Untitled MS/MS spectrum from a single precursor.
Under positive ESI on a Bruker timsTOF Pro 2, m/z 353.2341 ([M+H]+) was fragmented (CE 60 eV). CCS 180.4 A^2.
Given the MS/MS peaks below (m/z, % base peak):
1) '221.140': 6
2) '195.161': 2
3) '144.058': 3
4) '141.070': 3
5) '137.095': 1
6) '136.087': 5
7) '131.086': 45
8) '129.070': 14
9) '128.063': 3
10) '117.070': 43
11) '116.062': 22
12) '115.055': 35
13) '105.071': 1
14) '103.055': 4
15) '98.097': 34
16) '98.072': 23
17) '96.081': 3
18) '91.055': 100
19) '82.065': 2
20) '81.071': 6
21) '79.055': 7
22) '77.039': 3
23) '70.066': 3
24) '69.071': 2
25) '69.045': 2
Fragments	131.086 C10H11+; 117.070 C9H9+; 91.055 C7H7+
Diagnostic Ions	91.055 = benzyl/tropylium
Formula	C21H28N4O
Rdbe	10
Groups	amide, benzene ring, piperidine
Smiles	Cc1nc(C)n(CC2CCCN(C(=O)CC3CC3c3ccccc3)C2)n1
